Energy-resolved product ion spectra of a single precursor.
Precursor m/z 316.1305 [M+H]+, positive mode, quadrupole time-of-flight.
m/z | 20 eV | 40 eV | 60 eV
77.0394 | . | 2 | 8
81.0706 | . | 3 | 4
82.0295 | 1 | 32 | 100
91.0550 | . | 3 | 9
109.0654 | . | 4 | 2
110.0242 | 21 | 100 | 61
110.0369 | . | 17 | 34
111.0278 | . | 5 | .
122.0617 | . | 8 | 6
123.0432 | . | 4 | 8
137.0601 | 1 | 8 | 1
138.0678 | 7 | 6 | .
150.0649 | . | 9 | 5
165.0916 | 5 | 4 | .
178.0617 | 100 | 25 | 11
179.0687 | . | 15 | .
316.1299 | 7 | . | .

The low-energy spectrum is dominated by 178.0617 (C8H8N3O2+), the high-energy spectrum by 82.0295 (C4H4NO+).
Q: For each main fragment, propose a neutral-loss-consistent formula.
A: 178.0617 C8H8N3O2+, 110.0369 C4H4N3O+, 82.0295 C4H4NO+
Q: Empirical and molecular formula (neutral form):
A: C16H17N3O4
Q: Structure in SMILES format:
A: O(CC)c1ccc(OC(C)c2nnc(-c3ocnc3C)o2)cc1
